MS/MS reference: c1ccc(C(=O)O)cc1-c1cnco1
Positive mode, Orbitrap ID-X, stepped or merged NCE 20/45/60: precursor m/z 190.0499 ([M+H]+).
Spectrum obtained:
<pre>
65.038 (3)
79.054 (3) C6H7+
89.038 (8) C7H5+
91.054 (16)
95.049 (4) C6H7O+
116.049 (11) C8H6N+
117.057 (11) C8H7N+
118.065 (11) C8H8N+
128.049 (7) C9H6N+
134.060 (4)
135.044 (12)
144.044 (5) C9H6NO+
145.052 (5) C9H7NO+
146.060 (9) C9H8NO+
190.050 (100) C10H8NO3+
</pre>
